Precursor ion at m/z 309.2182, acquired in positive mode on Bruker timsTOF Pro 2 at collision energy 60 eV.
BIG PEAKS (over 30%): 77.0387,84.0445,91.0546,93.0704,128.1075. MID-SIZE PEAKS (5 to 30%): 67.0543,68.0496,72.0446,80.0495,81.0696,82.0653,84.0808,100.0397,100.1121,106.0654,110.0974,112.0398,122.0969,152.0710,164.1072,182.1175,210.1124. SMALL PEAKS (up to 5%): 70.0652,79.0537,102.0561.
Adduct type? [M+H]+. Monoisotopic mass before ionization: 308.2100. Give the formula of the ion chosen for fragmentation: C17H29N2O3+. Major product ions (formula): 128.1075 C7H14NO+, 93.0704 C7H9+, 91.0546 C7H7+, 84.0445 C4H6NO+, 77.0387 C6H5+. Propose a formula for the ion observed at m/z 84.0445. C4H6NO+. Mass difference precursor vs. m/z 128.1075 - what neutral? C10H15NO2. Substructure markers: 84.0808 = tetrahydropyridinium (piperidine type). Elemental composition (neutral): C17H28N2O3. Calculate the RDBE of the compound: 5. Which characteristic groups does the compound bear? amide, lactam, alcohol, piperidine, pyrrolidine. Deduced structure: CCC(CC)N1CC(C(=O)N2C3CCC2CC(O)C3)CC1=O.
